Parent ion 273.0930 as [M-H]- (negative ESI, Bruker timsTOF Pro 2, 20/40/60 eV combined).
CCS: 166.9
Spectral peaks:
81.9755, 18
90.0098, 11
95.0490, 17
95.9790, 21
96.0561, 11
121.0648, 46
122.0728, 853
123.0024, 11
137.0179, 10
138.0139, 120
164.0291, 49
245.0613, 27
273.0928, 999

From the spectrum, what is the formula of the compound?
C12H14N6S
Elucidated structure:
Cc1nc(C2CCN(c3snc(C)c3C#N)C2)n[nH]1
Q: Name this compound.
3-methyl-5-[3-(5-methyl-1H-1,2,4-triazol-3-yl)pyrrolidin-1-yl]-1,2-thiazole-4-carbonitrile
